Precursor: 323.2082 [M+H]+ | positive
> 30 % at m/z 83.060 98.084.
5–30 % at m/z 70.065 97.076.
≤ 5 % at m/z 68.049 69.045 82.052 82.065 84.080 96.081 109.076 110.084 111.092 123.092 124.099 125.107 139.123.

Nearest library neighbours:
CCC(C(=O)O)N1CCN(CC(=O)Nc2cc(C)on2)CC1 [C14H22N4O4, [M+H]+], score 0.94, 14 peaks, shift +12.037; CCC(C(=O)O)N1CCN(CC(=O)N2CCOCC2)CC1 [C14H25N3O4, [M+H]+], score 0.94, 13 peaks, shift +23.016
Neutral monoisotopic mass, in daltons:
322.2005
Predicted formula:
C16H26N4O3
Top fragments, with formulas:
98.084 C5H10N2+; 97.076 C5H9N2+; 83.060 C4H7N2+
Annotated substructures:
ester, tertiary amine, piperazine
Structure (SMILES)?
CCOC(=O)C(CC)N1CCN(Cc2noc(C3CC3)n2)CC1
Which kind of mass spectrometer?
Bruker timsTOF Pro 2
Energy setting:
60 eV
Collision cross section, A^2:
182.5
